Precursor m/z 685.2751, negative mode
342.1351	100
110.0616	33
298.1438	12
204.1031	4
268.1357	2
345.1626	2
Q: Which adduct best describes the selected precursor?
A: [2M-H]-
Q: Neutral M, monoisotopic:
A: 343.1420
Q: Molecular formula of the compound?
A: C19H21NO5
Q: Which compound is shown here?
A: 2-methyl-5-{[(2-phenyloxan-3-yl)formamido]methyl}furan-3-carboxylic acid
Q: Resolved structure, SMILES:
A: Cc1oc(CNC(=O)C2CCCOC2c2ccccc2)cc1C(=O)O
Q: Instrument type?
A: Bruker timsTOF Pro 2
Q: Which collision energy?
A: 40 eV
Q: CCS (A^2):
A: 257.1
